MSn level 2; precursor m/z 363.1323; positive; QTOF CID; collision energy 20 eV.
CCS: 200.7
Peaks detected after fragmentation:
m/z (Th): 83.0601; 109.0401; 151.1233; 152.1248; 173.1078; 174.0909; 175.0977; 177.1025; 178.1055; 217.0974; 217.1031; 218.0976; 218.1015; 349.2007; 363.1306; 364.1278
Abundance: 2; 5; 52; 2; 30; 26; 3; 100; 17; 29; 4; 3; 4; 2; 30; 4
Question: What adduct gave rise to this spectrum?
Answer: [M+Na]+
Question: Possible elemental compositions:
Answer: C19H20N2O4 (+2.3 ppm), C15H24F3O3P (+4.6 ppm), C11H22ClF5N4 (-6.6 ppm), C8H21F4N6O2P (+9.1 ppm); 62 CHNOPSFCl formulas within 10 ppm
Question: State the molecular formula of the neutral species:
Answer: C19H20N2O4
Question: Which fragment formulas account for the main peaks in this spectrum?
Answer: 177.1025 C10H13N2O+
Question: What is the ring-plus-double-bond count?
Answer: 11
Question: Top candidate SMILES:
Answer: COc1ccc(OC)c(C(=O)Nc2ccc3c(c2)CCC(=O)N3C)c1
Question: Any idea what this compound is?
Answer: 2,5-dimethoxy-N-(1-methyl-2-oxo-1,2,3,4-tetrahydroquinolin-6-yl)benzamide
